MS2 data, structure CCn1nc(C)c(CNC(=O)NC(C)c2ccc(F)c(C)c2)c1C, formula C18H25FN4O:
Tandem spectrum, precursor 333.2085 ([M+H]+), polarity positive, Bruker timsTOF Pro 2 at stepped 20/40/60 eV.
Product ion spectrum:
high, > 30 % | 109.0765, 125.1079, 137.1081, 180.1140, 333.2091
mid, 5–30 % | 97.0766, 137.0770
low, ≤ 5 % | 68.0495, 115.0547, 123.0921, 152.0828
CCS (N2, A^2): 180.3
